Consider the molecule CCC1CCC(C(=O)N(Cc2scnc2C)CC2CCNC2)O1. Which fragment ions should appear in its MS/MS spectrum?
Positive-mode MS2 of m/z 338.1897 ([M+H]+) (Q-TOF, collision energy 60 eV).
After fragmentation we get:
**tall (30-100%)** 112.0223 / 85.0117
**medium (5-30%)** 81.0710
**short (0-5%)** 82.0661
CCS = 181.7
